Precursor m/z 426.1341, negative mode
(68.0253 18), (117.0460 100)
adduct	[M+Cl]-
candidate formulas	C21H21N5O3 (+0.7 ppm), C14H31Cl2N3O5 (+1.6 ppm), C18H28ClF2N3S (-3.5 ppm); 47 CHNOPSFCl formulas within 5 ppm
formula	C21H21N5O3
fragments	117.0460 C7H5N2-, 68.0253 C2H2N3-
rdbe	14
groups	amide, benzene ring, morpholine
smiles	Cc1c(NC(=O)c2ccc(-n3cnnc3)cc2)cccc1C(=O)N1CCOCC1
instrument	Orbitrap ID-X
collision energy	60% (normalized)
